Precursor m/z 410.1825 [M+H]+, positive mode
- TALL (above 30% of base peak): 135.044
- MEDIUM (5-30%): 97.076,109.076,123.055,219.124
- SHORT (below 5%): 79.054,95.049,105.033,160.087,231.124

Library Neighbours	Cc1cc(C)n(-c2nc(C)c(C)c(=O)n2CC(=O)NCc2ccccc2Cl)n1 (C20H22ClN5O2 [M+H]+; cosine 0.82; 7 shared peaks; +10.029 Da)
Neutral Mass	409.1750
Formula	C21H23N5O4
Fragments	219.124 C11H15N4O+, 135.044 C8H7O2+, 109.076 C6H9N2+
Smiles	Cc1cc(C)n(-c2nc(C)c(C)c(=O)n2CC(=O)NCc2ccc3c(c2)OCO3)n1
Instrument	Orbitrap ID-X
Collision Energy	NCE 60%
